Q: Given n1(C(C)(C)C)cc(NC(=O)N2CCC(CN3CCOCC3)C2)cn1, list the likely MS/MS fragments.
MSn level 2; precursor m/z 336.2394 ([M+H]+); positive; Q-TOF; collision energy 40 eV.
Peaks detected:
84.0814 / 104 C5H10N+
100.0762 / 1000 C5H10NO+
110.0356 / 115 C4H4N3O+
112.0764 / 39 C6H10NO+
171.1502 / 140 C9H19N2O+
197.1290 / 758 C10H17N2O2+
Ion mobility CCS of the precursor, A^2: 185.4
